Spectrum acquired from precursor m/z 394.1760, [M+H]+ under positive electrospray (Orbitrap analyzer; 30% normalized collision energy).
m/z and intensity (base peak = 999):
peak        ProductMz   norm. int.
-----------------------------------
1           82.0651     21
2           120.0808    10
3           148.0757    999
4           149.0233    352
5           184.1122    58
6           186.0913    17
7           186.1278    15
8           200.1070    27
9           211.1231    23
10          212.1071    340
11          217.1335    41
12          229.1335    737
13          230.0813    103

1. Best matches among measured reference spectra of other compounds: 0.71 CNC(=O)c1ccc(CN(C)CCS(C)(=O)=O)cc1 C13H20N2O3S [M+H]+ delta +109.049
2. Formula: C22H23N3O4
3. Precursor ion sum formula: C22H24N3O4+
4. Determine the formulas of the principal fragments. 230.0813 C13H12NO3+; 229.1335 C14H17N2O+; 217.1335 C13H17N2O+; 212.1071 C14H14NO+; 184.1122 C13H14N+; 149.0233 C8H5O3+; 148.0757 C9H10NO+
5. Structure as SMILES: Cc1ccc2c(c1)C(=O)NC1(CCN(C(=O)c3ccc4c(c3)OCO4)CC1)N2C
